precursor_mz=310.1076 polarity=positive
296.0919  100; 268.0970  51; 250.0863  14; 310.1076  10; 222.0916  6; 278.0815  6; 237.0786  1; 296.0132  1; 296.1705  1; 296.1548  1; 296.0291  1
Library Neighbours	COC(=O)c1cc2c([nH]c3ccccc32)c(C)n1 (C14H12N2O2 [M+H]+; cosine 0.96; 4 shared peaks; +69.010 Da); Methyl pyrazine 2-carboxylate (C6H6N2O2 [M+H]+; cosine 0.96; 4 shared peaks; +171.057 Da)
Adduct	[M+H]+
Formula	C18H15NO4
Rdbe	12
Smiles	COC(=O)c1nc(C)c2cc(Oc3ccccc3)ccc2c1O
Instrument	Orbitrap ID-X
Collision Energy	NCE 30%
